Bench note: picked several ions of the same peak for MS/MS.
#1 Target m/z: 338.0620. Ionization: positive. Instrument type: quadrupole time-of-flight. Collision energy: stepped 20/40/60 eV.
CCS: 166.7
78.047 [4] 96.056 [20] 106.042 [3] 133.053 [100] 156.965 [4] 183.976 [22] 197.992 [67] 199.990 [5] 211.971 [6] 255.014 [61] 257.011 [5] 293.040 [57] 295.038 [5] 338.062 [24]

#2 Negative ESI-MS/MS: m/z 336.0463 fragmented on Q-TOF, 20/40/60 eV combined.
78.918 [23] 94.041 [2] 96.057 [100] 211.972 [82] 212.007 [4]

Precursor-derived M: 337.0547 from 338.0620 as [M+H]+, 337.0536 from 336.0463 as [M-H]-.
Predicted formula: C13H16BrN5O. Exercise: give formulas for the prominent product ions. from the [M+H]+ precursor, 293.040 C12H14BrN4+; 255.014 C10H12BrN2O+; 197.992 C8H9BrN+; 183.976 C7H7BrN+; 96.056 C4H6N3+. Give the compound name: 2-(3-bromophenyl)-2-{methyl[(1-methyl-1H-1,2,4-triazol-5-yl)methyl]amino}acetamide. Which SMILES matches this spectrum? CN(Cc1ncnn1C)C(C(N)=O)c1cccc(Br)c1.
